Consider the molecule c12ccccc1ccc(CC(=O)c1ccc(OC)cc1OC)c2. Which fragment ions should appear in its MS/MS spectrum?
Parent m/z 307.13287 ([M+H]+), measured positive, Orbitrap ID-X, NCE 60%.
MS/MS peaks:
- (79.05405, 3) <C6H7+>
- (95.04895, 5) <C6H7O+>
- (109.06460, 6) <C7H9O+>
- (115.05409, 2)
- (122.03603, 14) <C7H6O2+>
- (125.05952, 3) <C7H9O2+>
- (135.04385, 5) <C8H7O2+>
- (141.06969, 34) <C11H9+>
- (165.05447, 100) <C9H9O3+>
- (259.07520, 5) <C18H11O2+>
